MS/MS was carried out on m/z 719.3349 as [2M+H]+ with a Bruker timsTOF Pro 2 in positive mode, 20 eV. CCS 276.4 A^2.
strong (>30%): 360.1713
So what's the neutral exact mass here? 359.1634. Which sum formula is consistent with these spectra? C22H21N3O2. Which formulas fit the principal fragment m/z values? 360.1713 C22H22N3O2+.
